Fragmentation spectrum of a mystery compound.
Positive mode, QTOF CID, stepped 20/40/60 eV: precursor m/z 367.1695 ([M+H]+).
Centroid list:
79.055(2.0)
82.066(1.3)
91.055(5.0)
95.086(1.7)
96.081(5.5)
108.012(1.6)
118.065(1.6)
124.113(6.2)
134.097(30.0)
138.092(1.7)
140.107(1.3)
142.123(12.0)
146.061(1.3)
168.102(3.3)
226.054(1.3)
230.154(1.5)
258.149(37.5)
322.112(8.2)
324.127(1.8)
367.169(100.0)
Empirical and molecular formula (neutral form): C18H26N2O4S. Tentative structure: CN(C)S(=O)(=O)c1ccc(CC(=O)N2CCC3(CCCOC3)C2)cc1. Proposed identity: N,N-dimethyl-4-(2-{7-oxa-2-azaspiro[4.5]decan-2-yl}-2-oxoethyl)benzene-1-sulfonamide.
